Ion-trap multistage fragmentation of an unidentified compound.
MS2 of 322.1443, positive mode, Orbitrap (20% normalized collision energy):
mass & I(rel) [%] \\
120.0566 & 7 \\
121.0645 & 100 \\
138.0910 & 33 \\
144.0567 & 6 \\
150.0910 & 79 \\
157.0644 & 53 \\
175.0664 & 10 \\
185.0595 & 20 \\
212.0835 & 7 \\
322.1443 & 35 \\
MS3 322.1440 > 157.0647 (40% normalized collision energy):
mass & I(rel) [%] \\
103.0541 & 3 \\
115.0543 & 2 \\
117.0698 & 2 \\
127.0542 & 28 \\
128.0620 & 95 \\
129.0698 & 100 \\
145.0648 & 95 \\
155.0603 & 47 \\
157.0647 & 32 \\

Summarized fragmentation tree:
C20H20NO3+ -(C9H11NO2)-> C11H9O+
PRECURSOR_TYPE:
[M+H]+
What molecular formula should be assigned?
C20H19NO3
Predicted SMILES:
O=C(COc1ccc2ccccc2c1)NCCc1cccc(O)c1
